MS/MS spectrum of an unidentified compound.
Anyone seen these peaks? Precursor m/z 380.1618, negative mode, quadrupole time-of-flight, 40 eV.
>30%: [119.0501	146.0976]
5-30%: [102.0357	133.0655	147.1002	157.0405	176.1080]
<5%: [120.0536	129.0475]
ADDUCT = [M+HCOO]-
NEUTRAL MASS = 335.1634
FRAGMENTS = 146.0976 C10H12N-; 133.0655 C9H9O-; 119.0501 C8H7O-
FORMULA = C20H21N3O2
RDBE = 12
SMILES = CC1(c2ccccc2)CN(C(=O)NCc2cccc(C#N)c2)CCO1
